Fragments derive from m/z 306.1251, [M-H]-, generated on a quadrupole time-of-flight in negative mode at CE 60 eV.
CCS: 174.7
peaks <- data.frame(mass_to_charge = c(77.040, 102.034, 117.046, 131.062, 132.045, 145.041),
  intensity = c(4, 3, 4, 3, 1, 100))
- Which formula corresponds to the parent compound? C18H17N3O2
- Give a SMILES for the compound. c12ccccc1ncn(CC(=O)Nc1c(C)cccc1C)c2=O
